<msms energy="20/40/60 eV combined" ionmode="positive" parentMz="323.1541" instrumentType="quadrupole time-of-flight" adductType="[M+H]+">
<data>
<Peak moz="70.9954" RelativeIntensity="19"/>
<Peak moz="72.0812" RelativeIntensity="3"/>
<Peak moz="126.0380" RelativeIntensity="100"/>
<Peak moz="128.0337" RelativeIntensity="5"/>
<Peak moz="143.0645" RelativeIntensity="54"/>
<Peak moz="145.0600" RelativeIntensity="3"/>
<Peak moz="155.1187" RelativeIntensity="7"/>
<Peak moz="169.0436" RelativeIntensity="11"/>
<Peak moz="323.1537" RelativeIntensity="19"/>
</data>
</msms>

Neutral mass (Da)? 322.1463. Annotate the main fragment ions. 169.0436 C7H9N2OS+; 143.0645 C6H11N2S+; 126.0380 C6H8NS+. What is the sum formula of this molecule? C15H22N4O2S. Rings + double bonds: 7. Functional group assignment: lactam; urea; thiazole. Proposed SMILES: CCc1nc(CNC(=O)NCC2CC(=O)N(C3CC3)C2)cs1.
